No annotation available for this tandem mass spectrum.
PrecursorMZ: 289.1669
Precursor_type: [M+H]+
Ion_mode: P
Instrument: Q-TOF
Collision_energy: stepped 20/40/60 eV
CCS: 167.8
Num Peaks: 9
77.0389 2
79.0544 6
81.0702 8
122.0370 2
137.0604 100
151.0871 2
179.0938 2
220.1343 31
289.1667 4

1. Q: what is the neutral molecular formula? C15H20N4O2
2. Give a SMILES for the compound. CCc1oc(C(=O)N2CCC(n3ccnn3)CC2)cc1C
